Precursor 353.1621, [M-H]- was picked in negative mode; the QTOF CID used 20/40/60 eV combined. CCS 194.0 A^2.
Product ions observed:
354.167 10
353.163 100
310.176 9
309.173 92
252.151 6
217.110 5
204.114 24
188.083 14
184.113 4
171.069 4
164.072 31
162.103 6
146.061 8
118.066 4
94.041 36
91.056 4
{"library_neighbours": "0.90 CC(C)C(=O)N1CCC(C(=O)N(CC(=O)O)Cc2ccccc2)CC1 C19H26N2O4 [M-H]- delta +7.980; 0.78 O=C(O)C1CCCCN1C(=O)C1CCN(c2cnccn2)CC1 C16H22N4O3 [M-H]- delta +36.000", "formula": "C19H22N4O3", "fragments": "309.173 C18H21N4O-; 204.114 C11H14N3O-; 188.083 C10H10N3O-; 164.072 C9H10NO2-; 94.041 C4H4N3-", "groups": "carboxylic acid, amide, benzene ring, piperidine", "smiles": "O=C(O)CN(Cc1ccccc1)C(=O)C1CCN(c2cnccn2)CC1", "name": "2-{N-benzyl-1-[1-(pyrazin-2-yl)piperidin-4-yl]formamido}acetic acid"}
